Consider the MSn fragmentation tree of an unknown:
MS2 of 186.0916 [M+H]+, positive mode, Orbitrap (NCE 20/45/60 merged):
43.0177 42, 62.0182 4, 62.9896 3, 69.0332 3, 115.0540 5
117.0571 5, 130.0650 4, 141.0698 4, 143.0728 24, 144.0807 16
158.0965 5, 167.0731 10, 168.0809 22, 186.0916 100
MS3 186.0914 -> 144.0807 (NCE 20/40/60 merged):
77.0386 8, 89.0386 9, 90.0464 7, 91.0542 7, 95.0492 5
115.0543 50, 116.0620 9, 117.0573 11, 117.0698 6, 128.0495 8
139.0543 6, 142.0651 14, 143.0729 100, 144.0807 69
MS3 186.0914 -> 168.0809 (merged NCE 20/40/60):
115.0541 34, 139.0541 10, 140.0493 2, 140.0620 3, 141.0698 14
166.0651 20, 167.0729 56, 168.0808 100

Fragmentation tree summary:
C12H12NO+ -(C2H2O)-> C10H10N+
C12H12NO+ -(H2O)-> C12H10N+
1. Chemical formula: C12H11NO
2. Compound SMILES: CC(=O)C=Cc1c[nH]c2ccccc12
